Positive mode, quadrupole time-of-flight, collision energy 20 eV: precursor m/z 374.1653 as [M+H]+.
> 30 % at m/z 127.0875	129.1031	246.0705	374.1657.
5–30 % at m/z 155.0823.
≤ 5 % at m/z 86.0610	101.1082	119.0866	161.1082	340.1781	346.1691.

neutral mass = 373.1572
formula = C18H23N5O2S
fragments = 246.0705 C12H12N3OS+; 155.0823 C7H11N2O2+; 129.1031 C6H13N2O+; 127.0875 C6H11N2O+; 101.1082 C5H13N2+
smiles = CC1C(=O)N(C)CCN1C(=O)Nc1nnc(C(C)(C)c2ccccc2)s1
